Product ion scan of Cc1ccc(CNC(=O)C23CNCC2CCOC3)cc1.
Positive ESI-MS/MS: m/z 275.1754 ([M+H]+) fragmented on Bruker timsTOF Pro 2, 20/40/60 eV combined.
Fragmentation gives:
77.0385:136[C6H5+] 79.0542:145[C6H7+] 82.0650:99[C5H8N+] 97.0651:126[C6H9O+] 105.0702:999[C8H9+] 126.0919:186[C7H12NO+] 154.0866:137[C8H12NO2+] 275.1759:857[C16H23N2O2+]
Collision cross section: 170.4
